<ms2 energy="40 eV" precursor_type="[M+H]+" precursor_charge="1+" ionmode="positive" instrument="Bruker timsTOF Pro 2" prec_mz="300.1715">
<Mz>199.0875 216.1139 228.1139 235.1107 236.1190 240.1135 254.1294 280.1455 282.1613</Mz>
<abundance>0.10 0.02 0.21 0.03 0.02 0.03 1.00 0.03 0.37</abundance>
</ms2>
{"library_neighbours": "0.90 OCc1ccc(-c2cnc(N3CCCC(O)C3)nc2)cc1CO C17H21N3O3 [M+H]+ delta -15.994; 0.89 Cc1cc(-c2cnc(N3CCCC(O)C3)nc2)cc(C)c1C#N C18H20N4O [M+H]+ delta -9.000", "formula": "C17H21N3O2", "fragments": "282.1613 C17H20N3O+, 254.1294 C15H16N3O+, 228.1139 C13H14N3O+, 199.0875 C12H11N2O+", "smiles": "Cc1cc(CO)ccc1-c1cnc(N2CCCC(O)C2)nc1"}
